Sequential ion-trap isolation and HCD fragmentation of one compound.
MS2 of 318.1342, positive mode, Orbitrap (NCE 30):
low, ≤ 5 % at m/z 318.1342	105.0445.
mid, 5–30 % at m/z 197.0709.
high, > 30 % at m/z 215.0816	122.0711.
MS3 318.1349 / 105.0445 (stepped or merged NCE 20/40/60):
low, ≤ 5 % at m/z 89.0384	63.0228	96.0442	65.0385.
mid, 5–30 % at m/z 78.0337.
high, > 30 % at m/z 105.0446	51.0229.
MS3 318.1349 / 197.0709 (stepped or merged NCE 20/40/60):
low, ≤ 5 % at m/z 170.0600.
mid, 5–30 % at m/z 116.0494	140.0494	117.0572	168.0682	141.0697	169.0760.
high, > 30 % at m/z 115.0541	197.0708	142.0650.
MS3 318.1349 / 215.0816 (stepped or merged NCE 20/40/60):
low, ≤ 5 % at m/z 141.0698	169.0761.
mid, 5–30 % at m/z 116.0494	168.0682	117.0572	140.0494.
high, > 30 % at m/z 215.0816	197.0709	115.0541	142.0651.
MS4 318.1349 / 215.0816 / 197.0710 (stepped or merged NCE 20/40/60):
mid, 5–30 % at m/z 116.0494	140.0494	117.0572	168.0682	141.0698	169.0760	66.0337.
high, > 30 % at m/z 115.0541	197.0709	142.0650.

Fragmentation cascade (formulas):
C18H16N5O+, minus C12H11N3O gives C6H5N2+
C18H16N5O+, minus C6H7N3 gives C12H9N2O+
C18H16N5O+, minus C8H7 gives C10H9N5O+, minus H2O gives C10H7N5+
What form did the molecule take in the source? [M+H]+
Which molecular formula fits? C18H15N5O
Give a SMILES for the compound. O=C(NN=Cc1cccnc1)c1[nH]nc2c1CCc1ccccc1-2
